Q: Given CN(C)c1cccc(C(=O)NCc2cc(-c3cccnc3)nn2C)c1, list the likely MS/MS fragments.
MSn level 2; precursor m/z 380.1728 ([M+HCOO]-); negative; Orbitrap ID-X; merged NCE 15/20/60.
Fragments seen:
m/e,I(rel),label
44.998,65,
54.034,26,
103.029,8,
158.071,8,C9H8N3-
334.167,100,
